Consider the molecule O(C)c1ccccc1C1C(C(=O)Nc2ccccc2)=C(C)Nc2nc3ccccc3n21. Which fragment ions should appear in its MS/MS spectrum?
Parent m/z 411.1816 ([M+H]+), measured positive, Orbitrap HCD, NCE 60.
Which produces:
> 30 %: 212.0821
5–30 %: 118.0650 158.0712 160.0505 184.0871 185.0600
≤ 5 %: 129.0699 146.0714
